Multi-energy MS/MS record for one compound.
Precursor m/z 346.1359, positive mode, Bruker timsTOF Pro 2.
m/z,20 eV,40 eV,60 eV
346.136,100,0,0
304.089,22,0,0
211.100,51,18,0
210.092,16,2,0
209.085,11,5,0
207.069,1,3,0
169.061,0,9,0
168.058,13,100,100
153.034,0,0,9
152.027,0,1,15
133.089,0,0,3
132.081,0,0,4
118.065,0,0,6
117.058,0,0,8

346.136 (C15H25ClN3O2S+) rules the low-energy spectrum, and 168.058 (C9H11ClN+) rules the high-energy one.
1. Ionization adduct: [M+H]+
2. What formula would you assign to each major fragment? 304.089 C12H19ClN3O2S+; 211.100 C11H16ClN2+; 209.085 C11H14ClN2+; 168.058 C9H11ClN+; 152.027 C8H7ClN+
3. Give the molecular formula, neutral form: C15H24ClN3O2S
4. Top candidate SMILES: C1CN(S(=O)(=O)N(C)C(C)C)CCN1c1c(C)cccc1Cl
